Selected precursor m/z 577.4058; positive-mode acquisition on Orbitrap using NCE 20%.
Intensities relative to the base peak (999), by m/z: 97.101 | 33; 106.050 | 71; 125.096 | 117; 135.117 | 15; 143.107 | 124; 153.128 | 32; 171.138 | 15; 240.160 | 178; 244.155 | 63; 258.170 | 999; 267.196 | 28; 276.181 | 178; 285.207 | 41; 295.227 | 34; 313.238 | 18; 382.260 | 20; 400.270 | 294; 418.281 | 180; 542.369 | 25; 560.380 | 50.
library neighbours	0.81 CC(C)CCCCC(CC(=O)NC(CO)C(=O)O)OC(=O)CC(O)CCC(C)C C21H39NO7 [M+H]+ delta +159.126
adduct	[M+NH4]+
neutral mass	559.3720
formula	C29H53NO9
precursor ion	C29H57N2O9+
fragments	418.281 C21H40NO7+; 400.270 C21H38NO6+; 276.181 C13H26NO5+; 258.170 C13H24NO4+; 240.160 C13H22NO3+; 143.107 C8H15O2+; 125.096 C8H13O+; 106.050 C3H8NO3+
rdbe	4
smiles	CC(C)CCCCC(CC(=O)NC(CO)C(=O)O)OC(=O)CC(CCC(C)C)OC(=O)CC(O)CCC(C)C
